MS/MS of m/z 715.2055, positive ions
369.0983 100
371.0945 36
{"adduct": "[2M+Na]+", "formula": "C18H19ClN2O3", "instrument": "Bruker timsTOF Pro 2", "collision_energy": "stepped 20/40/60 eV", "ccs": "262.0"}
